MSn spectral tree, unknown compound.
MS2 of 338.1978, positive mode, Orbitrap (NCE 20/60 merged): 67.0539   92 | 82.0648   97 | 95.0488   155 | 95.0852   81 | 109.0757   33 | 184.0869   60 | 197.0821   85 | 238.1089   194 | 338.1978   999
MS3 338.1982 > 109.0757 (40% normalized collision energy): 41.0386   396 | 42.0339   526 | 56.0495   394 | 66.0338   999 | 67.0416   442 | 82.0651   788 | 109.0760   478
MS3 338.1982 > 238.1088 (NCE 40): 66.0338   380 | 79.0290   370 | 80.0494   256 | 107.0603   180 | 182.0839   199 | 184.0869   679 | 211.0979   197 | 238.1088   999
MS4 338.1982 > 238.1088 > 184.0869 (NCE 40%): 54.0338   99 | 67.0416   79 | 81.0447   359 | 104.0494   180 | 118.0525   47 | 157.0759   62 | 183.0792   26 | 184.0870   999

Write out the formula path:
C19H24N5O+ -(C6H12O)-> C13H12N5+ -(C2H2N2)-> C11H10N3+
Question: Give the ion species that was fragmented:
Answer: [M+H]+
Question: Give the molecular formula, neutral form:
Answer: C19H23N5O
Question: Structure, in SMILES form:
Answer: CN(CC1CCCCC1O)c1ccc2nnc(-c3ccccc3)n2n1
